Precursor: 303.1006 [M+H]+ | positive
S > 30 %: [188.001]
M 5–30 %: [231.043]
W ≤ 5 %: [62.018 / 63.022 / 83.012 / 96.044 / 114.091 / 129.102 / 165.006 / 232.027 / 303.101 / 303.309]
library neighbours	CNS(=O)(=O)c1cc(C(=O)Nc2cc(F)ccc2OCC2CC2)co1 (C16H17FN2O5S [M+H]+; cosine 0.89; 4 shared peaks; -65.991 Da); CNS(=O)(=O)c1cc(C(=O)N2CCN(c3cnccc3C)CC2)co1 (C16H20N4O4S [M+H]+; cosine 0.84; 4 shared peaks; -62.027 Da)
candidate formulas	C10H20FO7P (+0.8 ppm), C12H18N2O5S (-1.1 ppm), C8H14F4N6S (-1.2 ppm), C12H21ClF2O2S (+4.8 ppm); 29 CHNOPSFCl formulas within 5 ppm
formula	C12H18N2O5S
fragments	231.043 C8H11N2O4S+, 188.001 C6H6NO4S+
rdbe	5
groups	amide, sulfonamide, morpholine, furan
smiles	S(=O)(=O)(NC)c1cc(C(=O)N2CCOCC2CC)co1
instrument	Orbitrap ID-X
collision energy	30% (normalized)
